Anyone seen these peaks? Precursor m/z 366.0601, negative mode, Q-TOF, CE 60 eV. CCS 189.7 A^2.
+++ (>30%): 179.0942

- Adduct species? [M-H]-
- Mass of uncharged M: 367.0670
- Possible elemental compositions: C7H17Cl2F2N9S (+0.3 ppm), C15H15ClFN5OS (+1.1 ppm), C10H19ClFNO10 (-2.1 ppm), C20H17NO2S2 (-7.3 ppm), C13H8F3N7O3 (+9.0 ppm); 133 CHNOPSFCl formulas within 10 ppm
- Suggest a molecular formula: C15H15ClFN5OS
- Which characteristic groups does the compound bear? secondary amine; urea; benzene ring; piperidine; piperazine; aryl fluoride; aryl chloride
- Proposed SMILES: O=C(Nc1nnc(-c2c(F)cccc2Cl)s1)N1CC2CCC1CN2
